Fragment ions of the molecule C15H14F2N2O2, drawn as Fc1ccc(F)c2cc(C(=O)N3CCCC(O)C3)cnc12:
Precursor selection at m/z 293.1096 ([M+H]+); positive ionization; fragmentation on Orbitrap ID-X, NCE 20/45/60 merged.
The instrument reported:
peak_list = [(293.110,853),(194.041,999),(192.025,34),(182.041,156),(174.046,32),(166.046,353),(164.050,39),(164.031,111),(146.040,70),(100.076,207),(82.065,96)]
